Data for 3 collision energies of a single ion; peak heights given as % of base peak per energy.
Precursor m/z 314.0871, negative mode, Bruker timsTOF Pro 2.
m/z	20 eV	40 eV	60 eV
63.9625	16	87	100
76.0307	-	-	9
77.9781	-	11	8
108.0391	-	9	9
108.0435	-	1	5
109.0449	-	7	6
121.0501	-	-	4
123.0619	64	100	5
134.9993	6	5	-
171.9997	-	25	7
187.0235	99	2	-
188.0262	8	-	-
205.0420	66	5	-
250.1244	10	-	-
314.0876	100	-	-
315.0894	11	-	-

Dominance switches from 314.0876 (C14H17FNO4S-) to 63.9625 (O2S-) across the collision energy range.
Ionization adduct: [M-H]-. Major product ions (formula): 205.0420 C7H11NO4S-, 187.0235 C8H8FO2S-, 171.9997 C7H5FO2S-, 77.9781 CH2O2S-, 63.9625 O2S-. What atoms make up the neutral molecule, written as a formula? C14H18FNO4S. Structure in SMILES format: N(CC1CCCO1)C(=O)CS(=O)(=O)Cc1cccc(F)c1. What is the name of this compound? 2-[(3-fluorophenyl)methanesulfonyl]-N-[(oxolan-2-yl)methyl]acetamide.
